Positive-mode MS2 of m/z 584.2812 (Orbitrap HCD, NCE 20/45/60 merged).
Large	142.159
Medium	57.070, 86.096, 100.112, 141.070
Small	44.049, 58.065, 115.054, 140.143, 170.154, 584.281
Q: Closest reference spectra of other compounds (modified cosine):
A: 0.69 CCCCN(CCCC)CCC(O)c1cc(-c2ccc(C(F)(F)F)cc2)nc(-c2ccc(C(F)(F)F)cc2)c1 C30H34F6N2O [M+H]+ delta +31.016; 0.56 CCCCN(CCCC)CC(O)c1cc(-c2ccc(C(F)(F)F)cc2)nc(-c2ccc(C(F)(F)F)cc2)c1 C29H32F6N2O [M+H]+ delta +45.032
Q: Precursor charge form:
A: [M+H]+
Q: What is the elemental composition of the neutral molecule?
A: C33H43Cl2N3O2
Q: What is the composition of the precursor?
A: C33H44Cl2N3O2+
Q: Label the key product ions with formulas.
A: 142.159 C9H20N+, 141.070 C11H9+, 100.112 C6H14N+, 86.096 C5H12N+, 57.070 C4H9+
Q: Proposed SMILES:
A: Clc1ccc(C(CN2CCN(C(=O)CN(CC(C)C)CC(C)C)CC2)OCc2ccc3ccccc3c2)c(Cl)c1
